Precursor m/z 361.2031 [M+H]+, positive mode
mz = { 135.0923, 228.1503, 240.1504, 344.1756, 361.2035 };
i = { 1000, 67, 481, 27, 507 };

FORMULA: C22H24N4O
FRAGMENTS: 240.1504 C15H18N3+, 228.1503 C14H18N3+, 135.0923 C8H11N2+
SMILES: O=C(Nc1ccccc1)C(NCc1cc2n(n1)CCCC2)c1ccccc1
INSTRUMENT: Bruker timsTOF Pro 2
COLLISION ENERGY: 20 eV
CCS: 194.7
